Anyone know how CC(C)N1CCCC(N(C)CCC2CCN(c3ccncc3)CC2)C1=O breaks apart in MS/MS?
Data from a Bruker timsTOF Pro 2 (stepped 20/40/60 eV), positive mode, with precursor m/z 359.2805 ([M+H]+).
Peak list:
Major [above 30% of base peak]: 359.2817 [C21H35N4O+] 189.1395 [C12H17N2+]
Moderate [5-30%]: 272.2128 [C17H26N3+] 112.1126 [C7H14N+] 107.0615 [C6H7N2+]
Minor [below 5%]: 218.1654 [C13H20N3+] 175.1236 [C11H15N2+] 161.1079 [C10H13N2+] 159.0924 [C10H11N2+] 147.0921 [C9H11N2+] 133.0768 [C8H9N2+] 121.0764 [C7H9N2+]
CCS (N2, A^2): 186.2
